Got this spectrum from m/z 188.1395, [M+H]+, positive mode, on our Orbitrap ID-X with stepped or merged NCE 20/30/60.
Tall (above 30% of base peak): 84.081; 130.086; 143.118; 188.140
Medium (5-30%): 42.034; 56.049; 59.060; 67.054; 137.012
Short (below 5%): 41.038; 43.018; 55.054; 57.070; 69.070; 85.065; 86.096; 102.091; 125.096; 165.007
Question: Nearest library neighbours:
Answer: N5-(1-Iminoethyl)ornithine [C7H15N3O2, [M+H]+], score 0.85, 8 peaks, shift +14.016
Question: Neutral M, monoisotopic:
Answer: 187.1321
Question: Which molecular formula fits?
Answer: C8H17N3O2
Question: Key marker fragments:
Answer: 57.070 = butyl cation
Question: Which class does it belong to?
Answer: Carboxylic acids and derivatives / Amino acids, peptides, and analogues
Question: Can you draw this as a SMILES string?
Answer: CC(N)=NCCCCC(N)C(=O)O
